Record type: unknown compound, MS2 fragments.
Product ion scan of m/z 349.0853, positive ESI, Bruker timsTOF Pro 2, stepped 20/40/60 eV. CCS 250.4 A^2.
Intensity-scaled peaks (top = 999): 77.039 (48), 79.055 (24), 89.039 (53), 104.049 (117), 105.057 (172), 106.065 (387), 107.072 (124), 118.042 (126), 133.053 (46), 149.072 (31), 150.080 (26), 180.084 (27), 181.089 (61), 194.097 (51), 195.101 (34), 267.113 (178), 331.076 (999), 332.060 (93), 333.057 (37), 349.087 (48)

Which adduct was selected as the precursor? [M+H]+. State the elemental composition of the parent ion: C16H17N2O5S+. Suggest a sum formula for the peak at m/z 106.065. C7H8N+. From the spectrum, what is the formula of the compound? C16H16N2O5S. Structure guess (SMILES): Cc1cc(C(N)=O)ccc1NS(=O)(=O)c1ccc(C(=O)O)c(C)c1.
